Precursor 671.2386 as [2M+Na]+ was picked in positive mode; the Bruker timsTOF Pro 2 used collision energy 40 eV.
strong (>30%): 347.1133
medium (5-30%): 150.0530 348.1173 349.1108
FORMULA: C16H21ClN2O3
FRAGMENTS: 347.1133 C16H21ClN2NaO3+, 150.0530 C6H9NNaO2+
GROUPS: carboxylic acid; amide; tertiary amine; benzene ring; pyrrolidine; aryl chloride
SMILES: CC(c1ccc(Cl)cc1)N(C)C(=O)CN1CCCC1C(=O)O
NAME: (2R)-1-({[1-(4-chlorophenyl)ethyl](methyl)carbamoyl}methyl)pyrrolidine-2-carboxylic acid
